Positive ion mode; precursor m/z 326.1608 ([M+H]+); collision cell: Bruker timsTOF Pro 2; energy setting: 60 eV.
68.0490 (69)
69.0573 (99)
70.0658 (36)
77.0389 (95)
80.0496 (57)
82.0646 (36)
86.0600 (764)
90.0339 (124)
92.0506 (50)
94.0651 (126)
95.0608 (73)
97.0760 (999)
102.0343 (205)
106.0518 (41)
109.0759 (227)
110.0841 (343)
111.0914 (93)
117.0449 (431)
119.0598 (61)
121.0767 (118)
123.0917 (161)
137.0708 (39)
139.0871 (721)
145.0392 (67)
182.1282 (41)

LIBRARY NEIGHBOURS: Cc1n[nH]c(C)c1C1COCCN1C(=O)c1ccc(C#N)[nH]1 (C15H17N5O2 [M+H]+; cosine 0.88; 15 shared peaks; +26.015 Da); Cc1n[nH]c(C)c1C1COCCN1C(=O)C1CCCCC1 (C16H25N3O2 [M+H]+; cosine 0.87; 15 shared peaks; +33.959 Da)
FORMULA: C17H19N5O2
SMILES: N#Cc1ccc(NC(=O)N2CCOCC2c2c(C)n[nH]c2C)cc1
NAME: N-(4-cyanophenyl)-3-(3,5-dimethyl-1H-pyrazol-4-yl)morpholine-4-carboxamide
